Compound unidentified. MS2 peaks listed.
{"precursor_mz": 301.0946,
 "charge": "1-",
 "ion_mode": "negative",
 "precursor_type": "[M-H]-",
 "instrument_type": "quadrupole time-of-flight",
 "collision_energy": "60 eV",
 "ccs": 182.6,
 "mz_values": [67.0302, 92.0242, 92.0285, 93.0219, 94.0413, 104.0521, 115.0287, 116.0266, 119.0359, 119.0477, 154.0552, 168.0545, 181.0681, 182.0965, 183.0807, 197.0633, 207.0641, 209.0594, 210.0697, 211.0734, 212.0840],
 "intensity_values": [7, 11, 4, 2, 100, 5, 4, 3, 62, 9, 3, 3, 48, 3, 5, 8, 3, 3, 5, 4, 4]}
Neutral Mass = 302.1015
Fragments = 119.0359 C5H3N4-; 104.0521 C7H6N-; 94.0413 C4H4N3-; 92.0285 C6H4O-; 92.0242 C4H2N3-
Formula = C14H14N4O4
Smiles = COCc1cc(NC(=O)c2nccnc2N)cc(C(=O)O)c1
